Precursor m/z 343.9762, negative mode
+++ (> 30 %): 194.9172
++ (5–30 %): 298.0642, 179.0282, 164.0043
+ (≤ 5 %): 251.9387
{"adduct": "[M-H]-", "formula": "C13H10Cl3N3O2", "precursor_ion": "C13H9Cl3N3O2-", "fragments": "251.9387 C8H5Cl3NO2-, 194.9172 C6H2Cl3O-", "groups": "amide, benzene ring, aryl chloride", "smiles": "O=C(COc1c(Cl)cc(Cl)cc1Cl)NN=Cc1ccc[nH]1", "instrument": "Orbitrap ID-X", "collision_energy": "merged NCE 15/20/60"}
